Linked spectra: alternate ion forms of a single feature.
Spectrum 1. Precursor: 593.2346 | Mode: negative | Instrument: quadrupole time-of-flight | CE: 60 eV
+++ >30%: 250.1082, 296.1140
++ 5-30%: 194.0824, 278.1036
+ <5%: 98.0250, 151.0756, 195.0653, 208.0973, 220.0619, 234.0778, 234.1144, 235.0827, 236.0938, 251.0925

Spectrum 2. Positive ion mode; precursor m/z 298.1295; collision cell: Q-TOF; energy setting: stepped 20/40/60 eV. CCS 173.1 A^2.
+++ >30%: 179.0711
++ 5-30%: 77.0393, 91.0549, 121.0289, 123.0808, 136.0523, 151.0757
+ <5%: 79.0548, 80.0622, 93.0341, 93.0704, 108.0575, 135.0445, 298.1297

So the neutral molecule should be 297.1209 from 593.2346 as [2M-H]-, 297.1222 from 298.1295 as [M+H]+.
Q: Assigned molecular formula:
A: C14H19NO6
Q: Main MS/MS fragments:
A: from the [2M-H]- precursor, 296.1140 C14H18NO6-; 278.1036 C14H16NO5-; 250.1082 C13H16NO4-; 194.0824 C10H12NO3-; 98.0250 C4H4NO2-
Q: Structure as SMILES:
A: COc1cc(C(=O)NCC(C)(O)C(=O)O)cc(OC)c1C
